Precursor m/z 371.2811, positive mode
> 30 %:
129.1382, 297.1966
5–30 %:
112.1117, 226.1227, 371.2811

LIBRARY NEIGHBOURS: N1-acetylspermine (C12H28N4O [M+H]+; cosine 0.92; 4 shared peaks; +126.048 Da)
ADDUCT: [M+H]+
CANDIDATE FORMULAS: C22H34N4O (+1.5 ppm), C12H32F2N10O (+2.6 ppm), C22H42S2 (+2.8 ppm), C12H35FN10S (-3.4 ppm), C16H36F2N4O3 (-4.7 ppm); 9 CHNOPSFCl formulas within 5 ppm
FORMULA: C22H34N4O
FRAGMENTS: 297.1966 C19H25N2O+; 226.1227 C15H16NO+; 129.1382 C7H17N2+; 112.1117 C7H14N+
SMILES: c1ccc2ccccc2c1CC(=O)NCCCNCCCCNCCCN
NAME: Naspm
INSTRUMENT: Orbitrap ID-X
COLLISION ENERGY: NCE 20%
